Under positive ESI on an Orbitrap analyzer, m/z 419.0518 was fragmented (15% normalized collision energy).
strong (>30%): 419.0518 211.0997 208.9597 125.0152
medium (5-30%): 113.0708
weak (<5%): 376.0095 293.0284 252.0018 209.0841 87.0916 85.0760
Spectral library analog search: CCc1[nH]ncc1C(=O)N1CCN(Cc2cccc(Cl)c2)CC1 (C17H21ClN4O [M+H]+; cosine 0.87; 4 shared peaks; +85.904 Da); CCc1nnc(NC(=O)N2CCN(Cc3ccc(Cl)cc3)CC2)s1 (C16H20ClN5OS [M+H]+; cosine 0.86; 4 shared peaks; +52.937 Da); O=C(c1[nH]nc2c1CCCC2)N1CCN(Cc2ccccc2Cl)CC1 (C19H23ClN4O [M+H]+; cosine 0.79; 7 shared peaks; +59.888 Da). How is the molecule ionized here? [M+H]+. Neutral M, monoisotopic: 418.0448. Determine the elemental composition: C20H20BrClN2O. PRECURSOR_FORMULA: C20H21BrClN2O+. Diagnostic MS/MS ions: 125.0152 = chlorobenzyl. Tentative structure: c1(CN2CCN(C(=O)C=Cc3ccc(Br)cc3)CC2)ccc(Cl)cc1.
